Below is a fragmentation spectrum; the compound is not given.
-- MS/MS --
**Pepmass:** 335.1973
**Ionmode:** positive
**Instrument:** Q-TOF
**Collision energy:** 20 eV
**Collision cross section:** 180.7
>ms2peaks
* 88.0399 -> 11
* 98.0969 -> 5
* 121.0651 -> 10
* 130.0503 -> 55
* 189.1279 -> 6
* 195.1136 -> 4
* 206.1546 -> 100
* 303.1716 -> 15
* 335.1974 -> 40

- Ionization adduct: [M+H]+
- Formula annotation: C18H26N2O4
- Structure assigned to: methyl N-{3-[2-(4-methoxyphenyl)azepan-1-yl]-3-oxopropyl}carbamate
- Resolved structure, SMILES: COC(=O)NCCC(=O)N1CCCCCC1c1ccc(OC)cc1
